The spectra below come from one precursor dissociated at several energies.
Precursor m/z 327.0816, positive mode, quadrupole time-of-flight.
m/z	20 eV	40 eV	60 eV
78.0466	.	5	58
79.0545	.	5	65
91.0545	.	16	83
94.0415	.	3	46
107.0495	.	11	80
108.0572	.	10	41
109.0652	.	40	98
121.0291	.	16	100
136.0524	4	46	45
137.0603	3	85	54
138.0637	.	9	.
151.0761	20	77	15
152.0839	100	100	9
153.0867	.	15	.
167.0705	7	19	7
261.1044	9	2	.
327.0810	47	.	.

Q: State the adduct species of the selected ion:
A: [M+H]+
Q: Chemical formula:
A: C14H15FN2O4S
Q: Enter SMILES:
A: O(C)c1cc(C)c(S(=O)(=O)Nc2ccc(F)cn2)cc1OC
